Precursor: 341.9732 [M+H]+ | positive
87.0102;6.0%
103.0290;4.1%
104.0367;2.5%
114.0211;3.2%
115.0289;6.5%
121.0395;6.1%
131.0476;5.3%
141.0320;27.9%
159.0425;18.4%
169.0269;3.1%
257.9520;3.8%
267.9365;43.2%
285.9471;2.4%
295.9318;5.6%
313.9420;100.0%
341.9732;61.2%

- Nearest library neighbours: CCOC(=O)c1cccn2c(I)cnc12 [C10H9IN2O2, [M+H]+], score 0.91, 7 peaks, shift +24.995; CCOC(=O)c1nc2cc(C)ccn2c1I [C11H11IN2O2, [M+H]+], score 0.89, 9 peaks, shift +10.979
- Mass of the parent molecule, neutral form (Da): 340.9661
- Candidate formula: C11H8IN3O2
- Annotate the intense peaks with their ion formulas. 313.9420 C9H5IN3O2+; 295.9318 C9H3IN3O+; 267.9365 C8H3IN3+; 159.0425 C8H5N3O+; 141.0320 C8H3N3+
- Which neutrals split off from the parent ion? C2H4 (ethylene) to 313.9420, C2H6O (ethanol) to 295.9318
- 2D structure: CCOC(=O)c1nc2c(C#N)cccn2c1I
- Which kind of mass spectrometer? Orbitrap ID-X, MSn scans merged into one pseudo-MS2
- Energy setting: NCE 15/20/30/40/60 merged
